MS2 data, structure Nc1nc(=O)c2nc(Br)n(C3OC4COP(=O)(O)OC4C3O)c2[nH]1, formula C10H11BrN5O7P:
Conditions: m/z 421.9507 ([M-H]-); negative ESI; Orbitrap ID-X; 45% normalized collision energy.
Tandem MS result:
78.9586:999[O3P-] 227.9521:767[C5H3BrN5O-] 210.9256:210[C5BrN4O-] 96.9692:141[H2O4P-] 78.9185:69[Br-] 192.9903:56[C5H6O6P-] 226.9442:39 185.9308:32 265.9693:30 184.9469:30[C4H2BrN4-] 203.9416:28
